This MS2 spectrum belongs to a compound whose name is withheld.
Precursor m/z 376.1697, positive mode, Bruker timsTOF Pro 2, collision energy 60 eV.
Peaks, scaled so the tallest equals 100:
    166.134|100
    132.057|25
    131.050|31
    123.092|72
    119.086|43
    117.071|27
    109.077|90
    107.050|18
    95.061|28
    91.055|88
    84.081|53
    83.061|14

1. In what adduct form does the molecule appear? [M+H]+
2. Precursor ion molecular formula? C19H26N3O3S+
3. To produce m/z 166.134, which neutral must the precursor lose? C10H10O3S
4. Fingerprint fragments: 91.055 = benzyl/tropylium; 84.081 = tetrahydropyridinium (piperidine type)
5. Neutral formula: C19H25N3O3S
6. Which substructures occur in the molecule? sulfonamide, benzene ring, piperidine, pyrazole
7. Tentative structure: O=S(=O)(c1cccc2c1OC(C)(C)C2)N1CCC(c2ccnn2C)CC1
